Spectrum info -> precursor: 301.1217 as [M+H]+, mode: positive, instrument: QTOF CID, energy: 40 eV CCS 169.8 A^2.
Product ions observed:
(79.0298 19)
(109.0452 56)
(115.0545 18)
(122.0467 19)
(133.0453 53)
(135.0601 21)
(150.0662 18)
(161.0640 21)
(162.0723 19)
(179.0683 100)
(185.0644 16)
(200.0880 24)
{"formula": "C14H13FN6O", "smiles": "C1C(O)CC(c2ccc(F)cc2)N1c1ccc2nnnn2n1"}
